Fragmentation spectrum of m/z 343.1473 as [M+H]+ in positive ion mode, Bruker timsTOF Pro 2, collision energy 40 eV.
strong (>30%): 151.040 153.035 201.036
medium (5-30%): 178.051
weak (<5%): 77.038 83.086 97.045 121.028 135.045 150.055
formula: C16H20F2N2O4
smiles: O=C(NCc1cc2c(cc1OC(F)F)OCO2)NC1CCCCC1
name: 1-cyclohexyl-3-{[6-(difluoromethoxy)-1,3-dioxaindan-5-yl]methyl}urea
